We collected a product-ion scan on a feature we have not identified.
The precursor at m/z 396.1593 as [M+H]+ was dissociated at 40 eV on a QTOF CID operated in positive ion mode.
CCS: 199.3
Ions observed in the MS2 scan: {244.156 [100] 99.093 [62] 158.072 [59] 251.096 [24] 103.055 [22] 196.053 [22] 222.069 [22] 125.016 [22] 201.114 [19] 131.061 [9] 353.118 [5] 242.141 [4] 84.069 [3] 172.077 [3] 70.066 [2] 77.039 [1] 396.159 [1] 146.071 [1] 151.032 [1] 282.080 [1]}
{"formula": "C21H22ClN5O", "groups": "amide, tertiary amine, benzene ring, piperazine, aryl chloride", "smiles": "c1nc(CN2CCN(C(=O)Cc3ccc(Cl)cc3)CC2)nn1-c1ccccc1"}
